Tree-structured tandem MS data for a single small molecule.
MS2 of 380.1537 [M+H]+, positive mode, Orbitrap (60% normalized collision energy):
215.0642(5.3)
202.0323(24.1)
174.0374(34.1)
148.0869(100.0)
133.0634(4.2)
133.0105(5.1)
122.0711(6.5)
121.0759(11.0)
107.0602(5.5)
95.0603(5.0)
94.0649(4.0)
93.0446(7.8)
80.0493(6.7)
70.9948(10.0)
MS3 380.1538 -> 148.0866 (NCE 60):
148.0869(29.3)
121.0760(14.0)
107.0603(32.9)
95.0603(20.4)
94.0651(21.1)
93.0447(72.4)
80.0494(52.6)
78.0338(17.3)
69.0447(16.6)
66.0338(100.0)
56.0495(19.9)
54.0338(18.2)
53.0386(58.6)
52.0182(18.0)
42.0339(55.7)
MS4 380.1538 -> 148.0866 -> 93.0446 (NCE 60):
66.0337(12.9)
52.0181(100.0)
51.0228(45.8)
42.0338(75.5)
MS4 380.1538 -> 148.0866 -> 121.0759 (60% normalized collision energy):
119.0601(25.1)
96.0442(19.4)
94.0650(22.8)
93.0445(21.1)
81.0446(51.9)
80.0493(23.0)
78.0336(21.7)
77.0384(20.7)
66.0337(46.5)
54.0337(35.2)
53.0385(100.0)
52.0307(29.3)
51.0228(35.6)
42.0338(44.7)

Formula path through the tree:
C20H22N5OS+ -(C12H12N2OS)-> C8H10N3+ -(C3H5N)-> C5H5N2+
C20H22N5OS+ -(C12H12N2OS)-> C8H10N3+ -(CHN)-> C7H9N2+
{"formula": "C20H21N5OS", "smiles": "Cc1ccc(N2CC(N(C)C(=O)c3sc(-c4ccccc4)nc3C)C2)nn1"}
